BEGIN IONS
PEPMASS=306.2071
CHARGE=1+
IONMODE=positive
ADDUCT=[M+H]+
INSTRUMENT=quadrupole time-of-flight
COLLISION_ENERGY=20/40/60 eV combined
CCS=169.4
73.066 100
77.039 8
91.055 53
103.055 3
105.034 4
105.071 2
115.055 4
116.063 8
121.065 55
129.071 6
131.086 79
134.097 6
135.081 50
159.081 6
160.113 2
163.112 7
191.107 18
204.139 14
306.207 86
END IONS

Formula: C18H27NO3
The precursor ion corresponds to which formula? C18H28NO3+
Write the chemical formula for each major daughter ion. 204.139 C13H18NO+, 191.107 C12H15O2+, 163.112 C11H15O+, 131.086 C10H11+, 116.063 C9H8+, 91.055 C7H7+, 77.039 C6H5+, 73.066 C4H9O+
Structure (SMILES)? COC(=O)C(C)(C)C(NC(C)C1CCOC1)c1ccccc1
